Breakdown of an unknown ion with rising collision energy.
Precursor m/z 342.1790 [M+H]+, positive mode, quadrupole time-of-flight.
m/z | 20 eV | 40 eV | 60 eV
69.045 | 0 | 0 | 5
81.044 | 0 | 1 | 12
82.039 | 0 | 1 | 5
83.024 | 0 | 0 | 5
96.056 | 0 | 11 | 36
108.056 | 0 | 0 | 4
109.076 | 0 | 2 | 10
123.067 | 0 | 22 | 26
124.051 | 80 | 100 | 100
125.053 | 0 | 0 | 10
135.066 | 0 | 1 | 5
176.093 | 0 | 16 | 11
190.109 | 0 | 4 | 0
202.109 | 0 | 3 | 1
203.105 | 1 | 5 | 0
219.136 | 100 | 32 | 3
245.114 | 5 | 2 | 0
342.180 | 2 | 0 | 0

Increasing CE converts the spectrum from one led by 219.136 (C10H15N6+) to one led by 124.051 (C5H6N3O+).
Question: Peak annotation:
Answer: 219.136 C10H15N6+; 176.093 C8H10N5+; 124.051 C5H6N3O+; 123.067 C5H7N4+; 96.056 C4H6N3+; 81.044 C4H5N2+
Question: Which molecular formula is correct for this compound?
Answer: C15H19N9O
Question: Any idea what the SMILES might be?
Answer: Cc1nc2cncc(N3CCN(C(=O)Nc4ccn(C)n4)CC3)n2n1
